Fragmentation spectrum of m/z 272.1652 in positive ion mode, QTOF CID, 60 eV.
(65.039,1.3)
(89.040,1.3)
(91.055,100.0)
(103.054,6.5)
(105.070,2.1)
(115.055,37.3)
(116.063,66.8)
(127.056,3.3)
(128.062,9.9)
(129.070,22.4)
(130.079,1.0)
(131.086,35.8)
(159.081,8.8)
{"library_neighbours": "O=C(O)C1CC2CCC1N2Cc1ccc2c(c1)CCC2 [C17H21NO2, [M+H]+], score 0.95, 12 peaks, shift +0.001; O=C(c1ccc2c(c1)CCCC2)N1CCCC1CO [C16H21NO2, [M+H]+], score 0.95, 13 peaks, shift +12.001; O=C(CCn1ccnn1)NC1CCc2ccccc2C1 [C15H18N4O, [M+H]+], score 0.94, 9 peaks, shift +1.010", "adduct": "[M+H-NH3]+", "neutral_mass": "288.1838", "candidate_formulas": "C10H24N8S (0.0 ppm), C17H24N2O2 (+2.4 ppm), C7H22F2N8O2 (+3.8 ppm), C12H24F4N2O (+6.9 ppm), C14H28N2O2S (-9.3 ppm); 10 CHNOPSFCl formulas within 10 ppm", "formula": "C17H24N2O2", "precursor_ion": "C17H22NO2+", "smiles": "Cc1ccc(C(=O)NC(C(N)=O)C(C)(C)C)c2c1CCC2"}
